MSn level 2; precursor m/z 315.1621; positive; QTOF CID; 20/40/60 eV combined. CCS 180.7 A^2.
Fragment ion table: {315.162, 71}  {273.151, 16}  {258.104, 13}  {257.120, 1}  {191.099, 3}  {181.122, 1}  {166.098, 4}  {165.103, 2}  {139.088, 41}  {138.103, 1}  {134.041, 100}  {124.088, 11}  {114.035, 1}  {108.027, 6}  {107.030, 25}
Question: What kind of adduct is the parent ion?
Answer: [M+H]+
Question: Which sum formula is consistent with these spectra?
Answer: C17H19FN4O
Question: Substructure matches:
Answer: tertiary amine; nitrile; benzene ring; piperidine; aryl fluoride
Question: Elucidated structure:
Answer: Cc1nnc(C2CCCN(Cc3ccc(F)c(C#N)c3)C2C)o1
